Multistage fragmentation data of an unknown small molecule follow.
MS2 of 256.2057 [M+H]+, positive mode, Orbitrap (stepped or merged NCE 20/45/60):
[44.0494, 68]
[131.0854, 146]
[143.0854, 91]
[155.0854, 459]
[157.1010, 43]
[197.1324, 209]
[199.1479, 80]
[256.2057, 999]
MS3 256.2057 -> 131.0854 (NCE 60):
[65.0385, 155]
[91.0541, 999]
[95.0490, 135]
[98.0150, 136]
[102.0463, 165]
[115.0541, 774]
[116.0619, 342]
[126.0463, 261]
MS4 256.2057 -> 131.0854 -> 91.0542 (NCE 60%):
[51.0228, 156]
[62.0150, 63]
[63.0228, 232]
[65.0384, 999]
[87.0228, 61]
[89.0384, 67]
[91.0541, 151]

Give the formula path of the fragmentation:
C18H26N+ -(C8H15N)-> C10H11+ -(C3H4)-> C7H7+
Formula: C18H25N
Class: Morphinans
Name: N,3-Dimethylmorphinan
Smiles: Cc1ccc2c(c1)C13CCCCC1C(C2)N(C)CC3
